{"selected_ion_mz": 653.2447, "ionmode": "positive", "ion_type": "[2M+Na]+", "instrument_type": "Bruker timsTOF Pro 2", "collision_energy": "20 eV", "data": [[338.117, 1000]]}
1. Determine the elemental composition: C18H18FNO3
2. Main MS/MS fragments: 338.117 C18H18FNNaO3+
3. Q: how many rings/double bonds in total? 10
